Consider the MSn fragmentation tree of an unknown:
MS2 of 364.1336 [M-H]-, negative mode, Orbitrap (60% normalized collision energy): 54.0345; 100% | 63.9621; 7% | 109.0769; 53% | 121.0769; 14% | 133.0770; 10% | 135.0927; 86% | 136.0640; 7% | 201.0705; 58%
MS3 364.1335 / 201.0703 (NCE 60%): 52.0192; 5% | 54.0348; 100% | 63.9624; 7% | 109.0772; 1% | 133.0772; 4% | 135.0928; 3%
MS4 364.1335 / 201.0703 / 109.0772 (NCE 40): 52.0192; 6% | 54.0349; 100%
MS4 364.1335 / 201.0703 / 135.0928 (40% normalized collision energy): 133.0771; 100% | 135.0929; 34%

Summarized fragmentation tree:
C17H22N3O4S-, minus C9H9NO2 gives C8H13N2O2S-, minus C2H4O2S gives C6H9N2-
C17H22N3O4S-, minus C9H9NO2 gives C8H13N2O2S-, minus H2O2S gives C8H11N2-
Q: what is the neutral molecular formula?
C17H23N3O4S
Candidate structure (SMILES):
c1ccc(C(NS(=O)(=O)c2c(CC)nn(C)c2CC)C(=O)O)cc1C
